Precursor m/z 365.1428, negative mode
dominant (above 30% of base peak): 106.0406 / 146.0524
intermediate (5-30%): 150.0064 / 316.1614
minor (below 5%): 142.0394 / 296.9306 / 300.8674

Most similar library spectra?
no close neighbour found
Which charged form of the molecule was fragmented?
[M+HCOO]-
Composition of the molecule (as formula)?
C16H18F2N4O
Write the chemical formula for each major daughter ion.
146.0524 C5H6F2N3-; 106.0406 C5H4N3-
SMILES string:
CC1(NC(=O)Nc2ccn(CC(F)F)n2)Cc2ccccc2C1
Instrument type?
Bruker timsTOF Pro 2
Collision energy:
40 eV
CCS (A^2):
192.5
